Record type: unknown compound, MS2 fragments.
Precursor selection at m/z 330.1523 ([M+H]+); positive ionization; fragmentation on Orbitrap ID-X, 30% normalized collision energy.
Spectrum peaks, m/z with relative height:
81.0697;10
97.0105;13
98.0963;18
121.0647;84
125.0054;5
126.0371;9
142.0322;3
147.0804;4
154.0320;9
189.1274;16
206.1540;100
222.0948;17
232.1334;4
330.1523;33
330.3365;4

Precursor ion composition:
C19H24NO2S+
Interpreted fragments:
206.1540 C13H20NO+, 121.0647 C8H9O+, 98.0963 C6H12N+
Which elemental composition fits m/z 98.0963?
C6H12N+
So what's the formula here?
C19H23NO2S
What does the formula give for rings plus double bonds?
9
Inferred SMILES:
COc1ccc(C2CCCCN(C(=O)Cc3ccsc3)C2)cc1
